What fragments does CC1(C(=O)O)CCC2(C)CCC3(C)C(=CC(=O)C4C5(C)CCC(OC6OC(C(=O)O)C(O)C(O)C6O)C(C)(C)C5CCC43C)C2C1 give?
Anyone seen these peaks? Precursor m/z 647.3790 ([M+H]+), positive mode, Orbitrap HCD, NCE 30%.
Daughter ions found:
high, > 30 % | 453.3361 [C30H45O3+]
mid, 5–30 % | 435.3250 [C30H43O2+] / 407.3304 [C29H43O+]
low, ≤ 5 % | 471.3470 [C30H47O4+] / 357.2415 [C23H33O3+] / 217.1583 [C15H21O+] / 177.1633 [C13H21+] / 149.1318 [C11H17+]
